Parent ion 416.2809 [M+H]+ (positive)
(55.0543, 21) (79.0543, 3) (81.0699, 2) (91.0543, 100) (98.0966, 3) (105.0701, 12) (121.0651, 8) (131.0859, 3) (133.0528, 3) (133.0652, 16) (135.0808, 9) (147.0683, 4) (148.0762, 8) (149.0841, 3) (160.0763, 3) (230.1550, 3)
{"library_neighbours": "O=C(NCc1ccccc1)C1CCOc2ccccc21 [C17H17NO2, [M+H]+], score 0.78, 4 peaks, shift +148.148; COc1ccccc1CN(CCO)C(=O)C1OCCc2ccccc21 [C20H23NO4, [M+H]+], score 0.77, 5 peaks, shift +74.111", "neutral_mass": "415.2723", "formula": "C25H37NO4", "fragments": "135.0808 C9H11O+; 133.0652 C9H9O+; 105.0701 C8H9+; 91.0543 C7H7+; 55.0543 C4H7+", "class": "Benzyl alcohols", "groups": "phenol, alcohol, secondary amine, benzene ring", "smiles": "OCc1cc(C(O)CNCCCCCCOCCCCc2ccccc2)ccc1O", "name": "salmeterol", "instrument": "Orbitrap ID-X", "collision_energy": "60% (normalized)"}
